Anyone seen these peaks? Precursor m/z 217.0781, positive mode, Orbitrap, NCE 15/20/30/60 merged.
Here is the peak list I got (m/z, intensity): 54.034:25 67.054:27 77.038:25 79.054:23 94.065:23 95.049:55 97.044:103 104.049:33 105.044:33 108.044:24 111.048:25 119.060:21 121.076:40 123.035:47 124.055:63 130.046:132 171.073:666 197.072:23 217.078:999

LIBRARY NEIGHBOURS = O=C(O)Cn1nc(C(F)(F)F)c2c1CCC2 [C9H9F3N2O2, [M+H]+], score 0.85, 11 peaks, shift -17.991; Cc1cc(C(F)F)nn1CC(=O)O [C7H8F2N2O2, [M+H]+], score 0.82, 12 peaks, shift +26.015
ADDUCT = [M+H]+
FORMULA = C9H10F2N2O2
PRECURSOR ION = C9H11F2N2O2+
FRAGMENTS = 171.073 C8H9F2N2+, 124.055 C7H7FN+, 123.035 C6H4FN2+, 121.076 C7H9N2+, 104.049 C7H6N+
GROUPS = carboxylic acid, pyrazole
SMILES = O=C(O)Cn1nc(C(F)F)c2c1CCC2
